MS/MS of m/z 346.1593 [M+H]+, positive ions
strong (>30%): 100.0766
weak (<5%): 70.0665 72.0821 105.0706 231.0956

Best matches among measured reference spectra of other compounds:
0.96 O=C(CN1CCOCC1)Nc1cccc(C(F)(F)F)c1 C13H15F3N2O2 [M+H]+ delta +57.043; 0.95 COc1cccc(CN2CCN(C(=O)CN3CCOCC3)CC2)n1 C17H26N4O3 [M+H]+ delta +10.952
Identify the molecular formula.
C18H23N3O2S
Annotated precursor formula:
C18H24N3O2S+
Interpreted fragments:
105.0706 C8H9+, 100.0766 C5H10NO+
Name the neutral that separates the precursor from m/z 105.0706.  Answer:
C10H15N3O2S
Substructure-indicative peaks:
100.0766 = methylene-morpholinium
Total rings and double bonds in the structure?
9
Enter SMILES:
Cc1ccc(Cc2sc(NC(=O)CN3CCOCC3)nc2C)cc1
Instrument:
Bruker timsTOF Pro 2
Collision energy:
60 eV
Collision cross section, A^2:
191.0
